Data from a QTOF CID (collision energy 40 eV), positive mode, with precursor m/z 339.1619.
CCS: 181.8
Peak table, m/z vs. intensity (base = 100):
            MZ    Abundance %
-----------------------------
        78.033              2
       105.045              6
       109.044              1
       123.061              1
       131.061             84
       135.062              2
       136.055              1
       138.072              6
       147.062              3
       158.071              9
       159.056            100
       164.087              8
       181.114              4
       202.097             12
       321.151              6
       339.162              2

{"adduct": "[M+H]+", "formula": "C19H19FN4O", "smiles": "Fc1cccc(C2CNCCN2C(=O)Cc2cn3ccccc3n2)c1"}
